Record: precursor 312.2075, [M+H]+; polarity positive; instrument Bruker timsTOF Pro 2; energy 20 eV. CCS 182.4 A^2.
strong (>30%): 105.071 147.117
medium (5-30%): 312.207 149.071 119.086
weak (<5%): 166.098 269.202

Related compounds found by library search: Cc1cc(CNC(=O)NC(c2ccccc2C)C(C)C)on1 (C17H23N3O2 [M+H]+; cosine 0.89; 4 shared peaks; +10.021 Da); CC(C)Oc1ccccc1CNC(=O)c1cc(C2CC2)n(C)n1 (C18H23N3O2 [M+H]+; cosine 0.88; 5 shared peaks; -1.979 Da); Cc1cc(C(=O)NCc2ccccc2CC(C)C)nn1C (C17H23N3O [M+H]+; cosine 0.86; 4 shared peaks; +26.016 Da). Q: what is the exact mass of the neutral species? 311.1998. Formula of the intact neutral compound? C19H25N3O. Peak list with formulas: 149.071 C8H9N2O+, 147.117 C11H15+, 105.071 C8H9+. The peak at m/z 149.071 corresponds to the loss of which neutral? C11H17N. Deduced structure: CC(C)Cc1ccccc1CNC(=O)c1cc(C2CC2)n(C)n1.
